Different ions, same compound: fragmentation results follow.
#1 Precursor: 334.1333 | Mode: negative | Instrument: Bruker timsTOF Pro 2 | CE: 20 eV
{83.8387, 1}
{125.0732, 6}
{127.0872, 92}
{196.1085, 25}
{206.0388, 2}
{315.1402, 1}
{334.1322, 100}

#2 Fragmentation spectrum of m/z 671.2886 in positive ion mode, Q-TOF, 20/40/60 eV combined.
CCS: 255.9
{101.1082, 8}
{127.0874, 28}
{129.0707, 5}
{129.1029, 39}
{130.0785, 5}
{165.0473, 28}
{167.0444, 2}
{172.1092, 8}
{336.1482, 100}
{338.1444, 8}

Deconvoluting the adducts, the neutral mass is 335.1406 from 334.1333 as [M-H]-, 335.1407 from 671.2886 as [2M+H]+.
- Candidate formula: C17H22ClN3O2
- MS2 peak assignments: from the [2M+H]+ precursor, 336.1482 C17H23ClN3O2+; 165.0473 C10H10Cl+; 129.1029 C6H13N2O+; 127.0874 C6H11N2O+; 101.1082 C5H13N2+
- Structural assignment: CCN1CCN(C(=O)NC2CC(c3ccc(Cl)cc3)C2)CC1=O
- Compound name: 4-ethyl-3-oxo-N-[(1r,3r)-3-(4-chlorophenyl)cyclobutyl]piperazine-1-carboxamide
